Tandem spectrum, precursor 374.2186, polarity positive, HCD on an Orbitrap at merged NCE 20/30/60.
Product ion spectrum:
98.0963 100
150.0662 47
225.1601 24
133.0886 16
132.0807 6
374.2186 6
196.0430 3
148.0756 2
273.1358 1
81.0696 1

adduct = [M+H]+
formula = C19H27N5O3
groups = urea; piperidine; imidazole
smiles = Cc1cn2nc(OCC3CCN(C(=O)NCC4CCCO4)CC3)ccc2n1
name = 4-[({2-methylimidazo[1,2-b]pyridazin-6-yl}oxy)methyl]-N-[(oxolan-2-yl)methyl]piperidine-1-carboxamide
